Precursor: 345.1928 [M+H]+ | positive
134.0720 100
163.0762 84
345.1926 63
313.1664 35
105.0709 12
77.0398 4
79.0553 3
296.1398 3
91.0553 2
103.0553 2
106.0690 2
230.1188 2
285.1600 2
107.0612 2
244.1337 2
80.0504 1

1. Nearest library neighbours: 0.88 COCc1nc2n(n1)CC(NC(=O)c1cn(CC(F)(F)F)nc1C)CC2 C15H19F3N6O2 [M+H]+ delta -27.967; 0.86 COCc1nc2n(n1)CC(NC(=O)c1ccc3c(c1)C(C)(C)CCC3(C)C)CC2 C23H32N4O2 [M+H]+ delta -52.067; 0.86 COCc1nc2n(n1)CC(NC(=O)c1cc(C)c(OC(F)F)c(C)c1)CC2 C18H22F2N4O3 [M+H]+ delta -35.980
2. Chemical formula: C18H24N4O3
3. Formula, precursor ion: C18H25N4O3+
4. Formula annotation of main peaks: 313.1664 C17H21N4O2+; 163.0762 C10H11O2+; 134.0720 C7H8N3+
5. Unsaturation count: 9
6. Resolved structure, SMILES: COCc1nc2n(n1)CC(NC(=O)c1cc(C)c(OC)c(C)c1)CC2
7. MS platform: Bruker timsTOF Pro 2
8. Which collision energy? stepped 20/40/60 eV
9. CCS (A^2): 191.3
